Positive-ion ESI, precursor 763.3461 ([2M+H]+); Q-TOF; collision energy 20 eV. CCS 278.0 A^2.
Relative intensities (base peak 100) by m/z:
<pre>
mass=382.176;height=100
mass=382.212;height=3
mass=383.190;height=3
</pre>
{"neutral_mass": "381.1689", "formula": "C21H23N3O4"}
